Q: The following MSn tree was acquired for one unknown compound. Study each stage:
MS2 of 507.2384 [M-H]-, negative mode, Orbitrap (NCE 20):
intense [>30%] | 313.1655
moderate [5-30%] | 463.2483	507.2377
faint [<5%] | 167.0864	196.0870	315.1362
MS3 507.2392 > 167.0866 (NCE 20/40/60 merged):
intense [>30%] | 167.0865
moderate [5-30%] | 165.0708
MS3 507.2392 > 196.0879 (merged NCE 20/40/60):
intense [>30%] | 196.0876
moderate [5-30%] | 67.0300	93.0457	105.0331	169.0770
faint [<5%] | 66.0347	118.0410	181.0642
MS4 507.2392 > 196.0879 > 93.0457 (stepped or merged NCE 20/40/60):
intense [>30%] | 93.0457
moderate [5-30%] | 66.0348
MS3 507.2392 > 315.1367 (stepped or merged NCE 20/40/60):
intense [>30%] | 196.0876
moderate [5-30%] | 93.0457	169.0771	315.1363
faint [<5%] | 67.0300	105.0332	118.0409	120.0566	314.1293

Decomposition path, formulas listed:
C31H31N4O3- -(C18H20N4O3)-> C13H11-
C31H31N4O3- -(C19H21NO3)-> C12H10N3- -(C7H5N)-> C5H5N2-
1. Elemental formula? C31H32N4O3
2. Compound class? Benzenoids > Benzene and substituted derivatives > Diphenylmethanes
3. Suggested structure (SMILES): Cc1cc(Cn2cnc3c2CC(C(=O)O)N(C(=O)C(c2ccccc2)c2ccccc2)C3)ccc1N(C)C
